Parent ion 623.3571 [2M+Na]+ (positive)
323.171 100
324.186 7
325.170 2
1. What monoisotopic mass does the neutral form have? 300.1838
2. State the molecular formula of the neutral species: C18H24N2O2
3. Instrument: Bruker timsTOF Pro 2
4. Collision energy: 40 eV
5. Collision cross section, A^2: 252.5
